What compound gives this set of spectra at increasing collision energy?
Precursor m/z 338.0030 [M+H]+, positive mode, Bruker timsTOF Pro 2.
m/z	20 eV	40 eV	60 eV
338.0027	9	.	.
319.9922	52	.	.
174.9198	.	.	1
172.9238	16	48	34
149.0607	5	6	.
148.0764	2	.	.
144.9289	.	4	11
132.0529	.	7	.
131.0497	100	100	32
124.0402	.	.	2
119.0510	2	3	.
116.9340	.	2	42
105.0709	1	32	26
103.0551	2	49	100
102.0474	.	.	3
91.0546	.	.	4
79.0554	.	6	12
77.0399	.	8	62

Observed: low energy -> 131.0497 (C9H7O+) base peak; high energy -> 103.0551 (C8H7+) base peak.
1. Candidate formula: C14H12BrNO4
2. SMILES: O=C(O)c1ccc(CCNC(=O)c2coc(Br)c2)cc1
3. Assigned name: 4-{2-[(5-bromofuran-3-yl)formamido]ethyl}benzoic acid
